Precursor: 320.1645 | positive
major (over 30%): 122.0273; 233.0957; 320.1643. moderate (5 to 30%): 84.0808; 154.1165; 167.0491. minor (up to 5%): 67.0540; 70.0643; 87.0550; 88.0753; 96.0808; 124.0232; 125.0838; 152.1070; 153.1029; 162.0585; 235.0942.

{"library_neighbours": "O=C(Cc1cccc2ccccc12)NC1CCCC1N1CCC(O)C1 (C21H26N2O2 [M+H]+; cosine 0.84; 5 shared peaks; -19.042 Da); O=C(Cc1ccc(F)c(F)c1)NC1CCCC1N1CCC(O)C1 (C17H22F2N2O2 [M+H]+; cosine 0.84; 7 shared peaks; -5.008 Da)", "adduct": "[M+H]+", "formula": "C13H25N3O4S", "fragments": "233.0957 C9H17N2O3S+; 153.1029 C8H13N2O+; 122.0273 C3H8NO2S+; 84.0808 C5H10N+; 67.0540 C5H7+", "rdbe": "3", "smiles": "CN(CC(=O)NC1CCCC1N1CCC(O)C1)S(C)(=O)=O", "instrument": "Bruker timsTOF Pro 2", "collision_energy": "20/40/60 eV combined", "ccs": "169.4"}
